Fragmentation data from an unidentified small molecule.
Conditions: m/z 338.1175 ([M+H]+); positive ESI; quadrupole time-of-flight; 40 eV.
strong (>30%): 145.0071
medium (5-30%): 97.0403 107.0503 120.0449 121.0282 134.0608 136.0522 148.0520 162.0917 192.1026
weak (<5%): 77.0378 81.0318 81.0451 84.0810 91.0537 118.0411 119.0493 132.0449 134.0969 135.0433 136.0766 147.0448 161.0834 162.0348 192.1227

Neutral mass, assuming [M+H]+: 338.1175 - 1.0073 = 337.1102 Da.
formula_candidates=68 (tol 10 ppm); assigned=C15H19N3O4S; error=+1.8 ppm; rdbe=8
What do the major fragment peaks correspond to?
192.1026 C11H14NO2+, loss of C4H6N2O2S
162.0917 C10H12NO+, loss of C5H8N2O3S
145.0071 C4H5N2O2S+, loss of C11H15NO2
135.0433 C8H7O2+, loss of C7H13N3O2S
134.0608 C8H8NO+, loss of C7H12N2O3S
121.0282 C7H5O2+, loss of C8H15N3O2S
107.0503 C7H7O+, loss of C8H13N3O3S
The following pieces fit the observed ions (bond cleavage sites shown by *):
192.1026 *N(CC)CC1COc2ccccc2O1
145.0071 *S(=O)(=O)c1cnn(C)c1
135.0433 *C1COc2ccccc2O1
121.0282 *COc1ccccc1O*
The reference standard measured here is N-[(2,3-dihydro-1,4-benzodioxin-2-yl)methyl]-N-ethyl-1-methyl-1H-pyrazole-4-sulfonamide, C15H19N3O4S, CCN(CC1COc2ccccc2O1)S(=O)(=O)c1cnn(C)c1.
